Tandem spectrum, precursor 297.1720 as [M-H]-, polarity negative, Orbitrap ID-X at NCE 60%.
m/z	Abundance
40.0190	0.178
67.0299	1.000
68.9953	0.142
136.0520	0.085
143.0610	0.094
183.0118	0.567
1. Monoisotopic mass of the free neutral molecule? 298.1794
2. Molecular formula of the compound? C17H22N4O
3. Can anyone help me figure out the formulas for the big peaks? 136.0520 C6H6N3O-, 67.0299 C3H3N2-, 40.0190 C2H2N-
4. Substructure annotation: amide, tertiary amine, benzene ring, piperidine, pyrazole
5. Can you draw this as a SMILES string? O=C(NC1CCN(CCc2ccccc2)CC1)c1ccn[nH]1
